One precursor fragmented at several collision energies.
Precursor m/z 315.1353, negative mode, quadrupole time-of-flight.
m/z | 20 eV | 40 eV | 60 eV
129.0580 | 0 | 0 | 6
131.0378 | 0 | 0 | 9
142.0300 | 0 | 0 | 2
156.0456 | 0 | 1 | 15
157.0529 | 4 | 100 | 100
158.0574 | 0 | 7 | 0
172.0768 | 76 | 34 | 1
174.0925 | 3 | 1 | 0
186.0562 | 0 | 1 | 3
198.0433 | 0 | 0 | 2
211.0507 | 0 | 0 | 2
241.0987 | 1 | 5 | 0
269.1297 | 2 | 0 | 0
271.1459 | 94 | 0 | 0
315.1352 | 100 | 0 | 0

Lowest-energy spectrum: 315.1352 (C17H19N2O4-) on top. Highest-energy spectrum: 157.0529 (C10H7NO-) on top.
ADDUCT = [M-H]-
FRAGMENTS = 271.1459 C16H19N2O2-, 172.0768 C11H10NO-, 157.0529 C10H7NO-, 156.0456 C10H6NO-
FORMULA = C17H20N2O4
SMILES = CC(C)C(NC(=O)c1cc2ccc(OC)cc2nc1C)C(=O)O
